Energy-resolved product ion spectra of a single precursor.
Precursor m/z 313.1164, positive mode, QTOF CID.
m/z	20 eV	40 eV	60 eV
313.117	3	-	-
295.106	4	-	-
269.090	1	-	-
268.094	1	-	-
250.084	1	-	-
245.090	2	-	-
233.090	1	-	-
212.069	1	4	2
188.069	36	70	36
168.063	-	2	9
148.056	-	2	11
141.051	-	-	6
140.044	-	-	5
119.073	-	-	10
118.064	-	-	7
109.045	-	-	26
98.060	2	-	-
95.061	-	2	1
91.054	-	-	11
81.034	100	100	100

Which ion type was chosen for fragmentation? [M+H]+. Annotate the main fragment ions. 188.069 C9H9F3N+, 148.056 C9H7FN+, 91.054 C7H7+, 81.034 C5H5O+. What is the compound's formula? C15H15F3N2O2. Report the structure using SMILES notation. c1ccc(NCC(=O)NCc2ccco2)cc1CC(F)(F)F. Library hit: N-[(furan-2-yl)methyl]-2-{[3-(2,2,2-trifluoroethyl)phenyl]amino}acetamide.
